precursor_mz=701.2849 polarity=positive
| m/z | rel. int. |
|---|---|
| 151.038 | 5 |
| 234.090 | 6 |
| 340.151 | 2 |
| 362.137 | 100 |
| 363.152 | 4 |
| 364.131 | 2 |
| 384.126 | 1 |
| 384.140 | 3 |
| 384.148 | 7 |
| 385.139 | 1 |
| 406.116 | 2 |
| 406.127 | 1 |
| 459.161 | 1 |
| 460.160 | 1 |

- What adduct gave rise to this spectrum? [2M+Na]+
- Determine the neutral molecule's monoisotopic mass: 339.1471
- Assigned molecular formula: C20H21NO4
- Assigned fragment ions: 362.137 C20H21NNaO4+, 234.090 C16H12NO+
- What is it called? 3-{[3-(2,3-dihydro-1-benzofuran-5-yl)phenyl]carbamoyl}-2,2-dimethylpropanoic acid
- Proposed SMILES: c1c(NC(=O)CC(C)(C)C(=O)O)cccc1-c1ccc2c(c1)CCO2
- Instrument: Bruker timsTOF Pro 2
- CE: 40 eV
- Collision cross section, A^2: 256.1
